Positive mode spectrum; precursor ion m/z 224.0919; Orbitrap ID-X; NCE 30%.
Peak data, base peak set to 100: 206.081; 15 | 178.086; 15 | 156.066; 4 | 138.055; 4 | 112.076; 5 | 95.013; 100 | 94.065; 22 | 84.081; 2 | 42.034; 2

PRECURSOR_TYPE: [M+H]+
Composition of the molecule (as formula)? C11H13NO4
Which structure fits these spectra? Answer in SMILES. O=C(O)C1CCCN(C(=O)c2ccco2)C1
Name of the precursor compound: 1-(furan-2-carbonyl)piperidine-3-carboxylic Acid
